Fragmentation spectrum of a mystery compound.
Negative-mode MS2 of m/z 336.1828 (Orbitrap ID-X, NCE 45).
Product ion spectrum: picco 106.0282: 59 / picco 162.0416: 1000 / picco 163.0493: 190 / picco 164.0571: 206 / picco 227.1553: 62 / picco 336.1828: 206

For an [M-H]- ion, the uncharged species has mass 336.1828 + 1.0073 = 337.1901 Da.
Mass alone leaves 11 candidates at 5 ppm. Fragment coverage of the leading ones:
C19H23N5O -0.5 ppm, 100%
C19H31NS2 +0.8 ppm, 92%
C11H25ClFN9 -1.4 ppm, 96%
C16H32FNOS2 -2.5 ppm, 92%
C16H24FN5O2 -3.9 ppm, 100%
Equal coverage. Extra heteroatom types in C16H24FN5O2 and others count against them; C19H23N5O stands (-0.5 ppm, RDBE 11).
Peak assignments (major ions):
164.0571 C6H6N5O-, loss of C13H16
163.0493 C6H5N5O-, loss of C13H17
162.0416 C6H4N5O-, loss of C13H18
106.0282 C4H2N4-, loss of C15H20NO
Q: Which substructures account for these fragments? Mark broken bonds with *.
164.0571 *CNc1nc2[nH]ncc2c(=O)[nH]1
163.0493 *CNc1nc2[nH]ncc2c(=O)[nH]1
162.0416 *CNc1nc2[nH]ncc2c(=O)[nH]1
All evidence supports C19H23N5O with the connectivity Cc1ccc(C2(CNc3nc4[nH]ncc4c(=O)[nH]3)CCCC2)c(C)c1.
